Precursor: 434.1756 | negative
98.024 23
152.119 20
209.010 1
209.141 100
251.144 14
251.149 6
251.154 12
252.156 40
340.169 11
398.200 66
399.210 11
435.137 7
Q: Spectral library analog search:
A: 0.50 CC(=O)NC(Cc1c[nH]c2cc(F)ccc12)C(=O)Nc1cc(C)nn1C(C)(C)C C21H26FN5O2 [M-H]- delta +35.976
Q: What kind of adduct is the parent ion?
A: [M+Cl]-
Q: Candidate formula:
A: C21H26FN5O2
Q: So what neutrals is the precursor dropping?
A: ClH (hydrogen chloride) to 398.200
Q: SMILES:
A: CC(=O)NC(Cc1c[nH]c2cc(F)ccc12)C(=O)Nc1cc(CC(C)(C)C)[nH]n1
Q: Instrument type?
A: Bruker timsTOF Pro 2
Q: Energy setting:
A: stepped 20/40/60 eV
Q: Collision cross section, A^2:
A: 210.3
